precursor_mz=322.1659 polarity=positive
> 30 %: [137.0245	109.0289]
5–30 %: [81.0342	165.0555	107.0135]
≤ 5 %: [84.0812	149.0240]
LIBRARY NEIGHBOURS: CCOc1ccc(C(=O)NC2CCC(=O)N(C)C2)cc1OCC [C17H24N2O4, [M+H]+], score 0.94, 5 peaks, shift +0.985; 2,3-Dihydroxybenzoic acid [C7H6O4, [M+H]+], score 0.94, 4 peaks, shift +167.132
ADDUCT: [M+H]+
CANDIDATE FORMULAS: C14H24FNO6 (-0.4 ppm), C17H23NO5 (+3.1 ppm), C17H24ClN3O (-6.7 ppm), C18H24FNOS (+7.3 ppm), C10H23F4N5S (-7.5 ppm); 25 CHNOPSFCl formulas within 10 ppm
FORMULA: C17H23NO5
RDBE: 7
SMILES: CCOc1ccc(C(=O)N2CCC(C)(C(=O)O)C2)cc1OCC
INSTRUMENT: Bruker timsTOF Pro 2
COLLISION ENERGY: 60 eV
CCS: 179.7
